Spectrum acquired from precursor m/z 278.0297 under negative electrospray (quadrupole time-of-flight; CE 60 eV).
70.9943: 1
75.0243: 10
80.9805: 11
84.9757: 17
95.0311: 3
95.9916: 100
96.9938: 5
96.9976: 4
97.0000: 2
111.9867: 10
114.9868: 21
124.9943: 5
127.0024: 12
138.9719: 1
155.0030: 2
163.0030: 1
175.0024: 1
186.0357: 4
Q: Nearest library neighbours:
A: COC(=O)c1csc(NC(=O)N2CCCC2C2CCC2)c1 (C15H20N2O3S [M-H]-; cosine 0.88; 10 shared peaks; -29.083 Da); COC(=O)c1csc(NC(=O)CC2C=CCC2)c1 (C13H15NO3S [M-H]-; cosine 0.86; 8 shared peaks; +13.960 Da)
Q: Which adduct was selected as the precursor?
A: [M-H]-
Q: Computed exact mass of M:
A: 279.0365
Q: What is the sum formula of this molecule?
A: C13H10FNO3S
Q: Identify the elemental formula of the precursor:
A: C13H9FNO3S-
Q: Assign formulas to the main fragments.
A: 124.9943 C5H3NOS-, 111.9867 C4H2NOS-, 95.9916 C4H2NS-, 80.9805 C4HS-, 75.0243 C6H3-
Q: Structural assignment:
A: COC(=O)c1csc(NC(=O)c2cccc(F)c2)c1
